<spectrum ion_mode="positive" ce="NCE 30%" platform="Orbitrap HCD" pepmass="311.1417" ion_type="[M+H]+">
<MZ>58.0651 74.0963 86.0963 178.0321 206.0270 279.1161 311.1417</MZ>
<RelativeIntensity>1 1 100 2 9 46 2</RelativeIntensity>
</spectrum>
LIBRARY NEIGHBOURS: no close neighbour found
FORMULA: C15H22N2O3S
NEUTRAL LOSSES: CH4O (methanol) to 279.1161
SMILES: CCN(CC)CC(=O)Nc1sc2c(c1C(=O)OC)CCC2
